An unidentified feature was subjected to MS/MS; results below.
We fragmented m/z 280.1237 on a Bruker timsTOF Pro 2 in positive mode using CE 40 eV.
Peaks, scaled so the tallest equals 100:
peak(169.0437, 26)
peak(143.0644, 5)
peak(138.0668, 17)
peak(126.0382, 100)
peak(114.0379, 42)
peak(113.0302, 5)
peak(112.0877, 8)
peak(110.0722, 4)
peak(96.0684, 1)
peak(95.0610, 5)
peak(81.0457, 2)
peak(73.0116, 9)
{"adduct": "[M+H]+", "formula": "C12H17N5OS", "smiles": "Cc1cnc(CCNC(=O)Nc2cn(C)nc2C)s1"}
